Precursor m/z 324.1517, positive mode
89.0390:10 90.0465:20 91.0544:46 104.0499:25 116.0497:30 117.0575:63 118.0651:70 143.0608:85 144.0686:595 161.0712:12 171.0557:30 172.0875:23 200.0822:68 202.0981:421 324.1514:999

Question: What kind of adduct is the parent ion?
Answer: [M+H]+
Question: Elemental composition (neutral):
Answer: C19H18FN3O
Question: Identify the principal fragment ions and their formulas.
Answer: 202.0981 C11H12N3O+; 200.0822 C11H10N3O+; 144.0686 C9H8N2+; 143.0608 C9H7N2+; 118.0651 C8H8N+
Question: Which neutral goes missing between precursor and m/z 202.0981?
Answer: C8H7F
Question: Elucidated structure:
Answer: CC(c1ccc(F)cc1)N(C)C(=O)c1ccc(-n2ccnc2)cc1
Question: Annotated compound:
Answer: N-[1-(4-fluorophenyl)ethyl]-4-(1H-imidazol-1-yl)-N-methylbenzamide
Question: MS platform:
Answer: Bruker timsTOF Pro 2
Question: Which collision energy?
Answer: stepped 20/40/60 eV
Question: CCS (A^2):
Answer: 189.5
